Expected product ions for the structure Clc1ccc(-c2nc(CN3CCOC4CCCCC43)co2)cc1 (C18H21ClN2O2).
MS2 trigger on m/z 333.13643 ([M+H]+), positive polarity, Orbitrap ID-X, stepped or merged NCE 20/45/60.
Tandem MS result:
> 137.01503=100
> 333.13648=40
> 164.02594=25
> 192.02099=22
> 102.04616=10
